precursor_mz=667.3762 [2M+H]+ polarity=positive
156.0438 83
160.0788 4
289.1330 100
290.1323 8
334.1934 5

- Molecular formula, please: C21H23N3O
- Which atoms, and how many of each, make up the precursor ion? C42H47N6O2+
- Which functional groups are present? amide, tertiary amine, benzene ring, pyridine
- Annotation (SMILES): CN(C)Cc1ccc(CN(C)C(=O)c2ccc3ncccc3c2)cc1
- Which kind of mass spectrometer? Bruker timsTOF Pro 2
- Which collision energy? 60 eV
